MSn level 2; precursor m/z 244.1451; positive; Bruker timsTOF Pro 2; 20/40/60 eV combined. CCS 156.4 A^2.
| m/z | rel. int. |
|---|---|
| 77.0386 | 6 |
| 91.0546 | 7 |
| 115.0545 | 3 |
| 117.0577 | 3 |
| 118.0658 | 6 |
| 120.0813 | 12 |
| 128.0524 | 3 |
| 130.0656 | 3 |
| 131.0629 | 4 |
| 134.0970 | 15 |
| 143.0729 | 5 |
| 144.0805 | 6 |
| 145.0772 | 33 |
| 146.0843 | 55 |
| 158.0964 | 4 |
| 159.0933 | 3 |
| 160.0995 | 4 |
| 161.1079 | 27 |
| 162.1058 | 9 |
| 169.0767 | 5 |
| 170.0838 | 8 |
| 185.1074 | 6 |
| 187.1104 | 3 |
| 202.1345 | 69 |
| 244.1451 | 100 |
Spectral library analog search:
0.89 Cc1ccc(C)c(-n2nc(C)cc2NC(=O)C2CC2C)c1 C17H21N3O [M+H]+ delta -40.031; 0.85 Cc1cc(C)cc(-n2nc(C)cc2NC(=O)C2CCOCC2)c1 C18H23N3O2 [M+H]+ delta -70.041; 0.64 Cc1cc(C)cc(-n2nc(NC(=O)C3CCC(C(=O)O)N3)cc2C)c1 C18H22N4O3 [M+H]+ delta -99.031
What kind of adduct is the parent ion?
[M+H]+
Possible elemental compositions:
C11H18FN3O2 (-2.0 ppm), C14H17N3O (+2.7 ppm), C9H17F4N3 (+8.1 ppm); 8 CHNOPSFCl formulas within 10 ppm
What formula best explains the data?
C14H17N3O
Neutral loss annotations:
C2H2O (ketene) to 202.1345
Can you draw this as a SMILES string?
CC(=O)Nc1cc(C)nn1-c1ccc(C)cc1C
